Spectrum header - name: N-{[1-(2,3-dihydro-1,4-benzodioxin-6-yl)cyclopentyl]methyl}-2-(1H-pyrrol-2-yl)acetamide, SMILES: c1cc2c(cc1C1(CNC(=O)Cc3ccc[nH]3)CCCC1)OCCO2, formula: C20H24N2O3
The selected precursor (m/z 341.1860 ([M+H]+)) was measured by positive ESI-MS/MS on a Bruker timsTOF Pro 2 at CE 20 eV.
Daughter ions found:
strong (>30%): 125.071 [C6H9N2O+] 149.060 [C9H9O2+] 205.134 [C12H17N2O+] 217.123 [C14H17O2+] 341.187 [C20H25N2O3+]
medium (5-30%): 80.049 [C5H6N+] 81.070 [C6H9+] 98.097 [C6H12N+] 108.045 [C6H6NO+] 234.149 [C14H20NO2+]
weak (<5%): 137.071 [C7H9N2O+]
Collision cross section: 180.6
